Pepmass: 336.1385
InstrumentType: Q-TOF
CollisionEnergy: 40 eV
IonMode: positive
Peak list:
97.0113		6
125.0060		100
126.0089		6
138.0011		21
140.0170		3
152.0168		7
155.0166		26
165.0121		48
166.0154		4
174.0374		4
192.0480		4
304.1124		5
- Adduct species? [M+H]+
- Exact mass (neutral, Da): 335.1304
- Assign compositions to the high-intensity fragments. 155.0166 C7H7O2S+, 152.0168 C7H6NOS+, 138.0011 C6H4NOS+, 125.0060 C6H5OS+, 97.0113 C5H5S+
- State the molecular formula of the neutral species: C16H21N3O3S
- In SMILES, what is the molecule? C1CCN(C(=O)c2sccc2COC)C1c1noc(C(C)C)n1
- Any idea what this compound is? 3-{1-[3-(methoxymethyl)thiophene-2-carbonyl]pyrrolidin-2-yl}-5-(propan-2-yl)-1,2,4-oxadiazole
